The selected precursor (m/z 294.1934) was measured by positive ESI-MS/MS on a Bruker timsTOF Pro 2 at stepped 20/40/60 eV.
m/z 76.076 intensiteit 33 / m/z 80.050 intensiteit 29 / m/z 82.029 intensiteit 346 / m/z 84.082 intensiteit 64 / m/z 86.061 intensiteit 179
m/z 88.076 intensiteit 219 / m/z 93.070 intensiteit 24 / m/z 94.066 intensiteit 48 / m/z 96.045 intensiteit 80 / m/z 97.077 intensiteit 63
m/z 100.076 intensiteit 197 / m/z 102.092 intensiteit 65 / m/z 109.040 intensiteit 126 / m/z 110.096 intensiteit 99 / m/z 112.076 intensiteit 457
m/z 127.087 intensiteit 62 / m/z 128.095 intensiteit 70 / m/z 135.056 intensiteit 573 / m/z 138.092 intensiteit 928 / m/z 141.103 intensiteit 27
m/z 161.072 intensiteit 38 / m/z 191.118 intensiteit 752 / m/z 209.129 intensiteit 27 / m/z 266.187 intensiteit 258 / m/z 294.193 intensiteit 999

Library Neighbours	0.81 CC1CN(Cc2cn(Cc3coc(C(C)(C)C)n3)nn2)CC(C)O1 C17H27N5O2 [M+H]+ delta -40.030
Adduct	[M+H]+
Formula	C14H23N5O2
Fragments	138.092 C8H12NO+, 112.076 C6H10NO+, 110.096 C7H12N+, 94.066 C6H8N+, 88.076 C4H10NO+, 86.061 C4H8NO+, 84.082 C5H10N+, 82.029 C4H4NO+
Name	2-[({1-[(2-tert-butyl-1,3-oxazol-4-yl)methyl]-1H-1,2,3-triazol-4-yl}methyl)(methyl)amino]ethan-1-ol
Smiles	N(C)(CCO)Cc1cn(Cc2coc(C(C)(C)C)n2)nn1
